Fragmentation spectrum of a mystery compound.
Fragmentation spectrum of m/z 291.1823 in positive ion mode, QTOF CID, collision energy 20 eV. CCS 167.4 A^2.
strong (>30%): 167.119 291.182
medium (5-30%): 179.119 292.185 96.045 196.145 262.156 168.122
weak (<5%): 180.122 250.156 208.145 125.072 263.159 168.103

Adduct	[M+H]+
Formula	C15H22N4O2
Smiles	Cc1ncc(CNCC2CCCOC2c2nccn2C)o1
